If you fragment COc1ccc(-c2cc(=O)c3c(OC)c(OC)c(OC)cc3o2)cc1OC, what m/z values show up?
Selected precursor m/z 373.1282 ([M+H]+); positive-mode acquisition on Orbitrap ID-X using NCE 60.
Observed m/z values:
151.0389	58
153.0182	100	C7H5O4+
162.0676	23	C10H10O2+
163.0753	60	C10H11O2+
165.0547	30
181.0132	23
199.0237	25
268.0731	20
269.0810	17
296.0682	28	C17H12O5+
297.0760	17	C17H13O5+
311.0916	30	C18H15O5+
312.0995	22	C18H16O5+
313.0707	27	C17H13O6+
315.0864	78	C17H15O6+
327.0494	24
329.1018	25	C18H17O6+
339.0861	20	C19H15O6+
343.0809	61	C18H15O7+
357.0960	16	C19H17O7+
